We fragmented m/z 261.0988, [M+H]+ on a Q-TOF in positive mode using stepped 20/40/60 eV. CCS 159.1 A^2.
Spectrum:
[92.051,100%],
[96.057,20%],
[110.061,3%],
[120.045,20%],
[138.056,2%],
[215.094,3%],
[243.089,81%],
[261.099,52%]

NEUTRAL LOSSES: H2O (water) to 243.089; CH2O2 (formic acid (or H2O + CO)) to 215.094
FORMULA: C12H12N4O3
SMILES: Cc1cccc(C(=O)Nc2ccn(CC(=O)O)n2)n1
NAME: 2-[3-(6-methylpyridine-2-amido)-1H-pyrazol-1-yl]acetic acid
